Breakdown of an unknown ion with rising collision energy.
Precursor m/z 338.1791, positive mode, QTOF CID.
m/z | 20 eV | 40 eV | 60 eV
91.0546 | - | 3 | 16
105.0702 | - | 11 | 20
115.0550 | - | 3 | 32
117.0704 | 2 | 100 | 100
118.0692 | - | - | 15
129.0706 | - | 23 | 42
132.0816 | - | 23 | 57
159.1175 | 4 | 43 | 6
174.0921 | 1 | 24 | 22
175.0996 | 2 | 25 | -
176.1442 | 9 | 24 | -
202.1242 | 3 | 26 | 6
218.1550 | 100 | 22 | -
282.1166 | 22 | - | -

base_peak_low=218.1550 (C14H20NO+); base_peak_high=117.0704 (C9H9+)
Question: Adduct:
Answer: [M+H]+
Question: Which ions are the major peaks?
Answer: 282.1166 C14H20NO3S+; 218.1550 C14H20NO+; 202.1242 C13H16NO+; 176.1442 C12H18N+; 175.0996 C11H13NO+; 174.0921 C11H12NO+; 159.1175 C12H15+; 132.0816 C9H10N+
Question: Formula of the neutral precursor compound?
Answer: C18H27NO3S
Question: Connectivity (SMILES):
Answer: CCCC1c2ccccc2CCN1C(=O)CS(=O)(=O)C(C)(C)C
Question: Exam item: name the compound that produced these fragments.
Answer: 2-(2-methylpropane-2-sulfonyl)-1-(1-propyl-1,2,3,4-tetrahydroisoquinolin-2-yl)ethan-1-one
